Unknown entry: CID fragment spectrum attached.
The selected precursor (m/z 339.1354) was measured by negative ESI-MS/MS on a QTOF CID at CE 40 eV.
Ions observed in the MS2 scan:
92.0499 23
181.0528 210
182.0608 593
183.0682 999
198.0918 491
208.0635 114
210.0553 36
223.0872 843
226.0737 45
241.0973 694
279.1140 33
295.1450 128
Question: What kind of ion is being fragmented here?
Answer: [M-H]-
Question: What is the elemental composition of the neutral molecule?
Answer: C19H20N2O4
Question: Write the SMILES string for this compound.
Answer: COc1cccc(Nc2ccccc2C(=O)N2CCC(C(=O)O)C2)c1
